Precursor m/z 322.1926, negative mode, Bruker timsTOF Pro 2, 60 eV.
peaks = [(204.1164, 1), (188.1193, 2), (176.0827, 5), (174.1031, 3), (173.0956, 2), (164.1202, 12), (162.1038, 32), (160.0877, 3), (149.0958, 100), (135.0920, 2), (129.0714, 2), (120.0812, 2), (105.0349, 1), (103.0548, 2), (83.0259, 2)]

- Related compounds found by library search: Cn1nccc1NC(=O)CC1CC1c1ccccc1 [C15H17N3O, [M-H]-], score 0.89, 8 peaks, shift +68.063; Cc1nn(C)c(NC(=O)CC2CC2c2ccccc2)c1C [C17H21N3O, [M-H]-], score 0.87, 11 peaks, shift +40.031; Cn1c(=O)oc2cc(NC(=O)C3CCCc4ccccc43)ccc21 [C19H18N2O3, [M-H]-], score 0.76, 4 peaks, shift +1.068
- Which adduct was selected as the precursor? [M-H]-
- Deduce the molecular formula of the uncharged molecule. C20H25N3O
- Give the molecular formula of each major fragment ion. 176.0827 C9H10N3O-, 164.1202 C9H14N3-, 162.1038 C9H12N3-
- Any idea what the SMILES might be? N(C(=O)CC1CC1c1ccccc1)c1cc(C2CCCC2)nn1C
